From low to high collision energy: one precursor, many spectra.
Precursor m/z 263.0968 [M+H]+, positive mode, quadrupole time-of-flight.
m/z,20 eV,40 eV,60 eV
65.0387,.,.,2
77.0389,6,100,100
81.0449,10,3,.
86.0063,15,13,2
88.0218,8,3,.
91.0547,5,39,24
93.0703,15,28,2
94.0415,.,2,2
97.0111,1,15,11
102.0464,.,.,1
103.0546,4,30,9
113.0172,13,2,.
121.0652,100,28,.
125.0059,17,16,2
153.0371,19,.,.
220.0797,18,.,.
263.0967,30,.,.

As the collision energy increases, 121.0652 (C8H9O+) gives way to 77.0389 (C6H5+) as the dominant ion.
FRAGMENTS: 153.0371 C8H9OS+, 121.0652 C8H9O+, 103.0546 C8H7+, 93.0703 C7H9+, 91.0547 C7H7+, 77.0389 C6H5+
FORMULA: C12H14N4OS
SMILES: c1ccc(OCCSc2nnnn2C2CC2)cc1
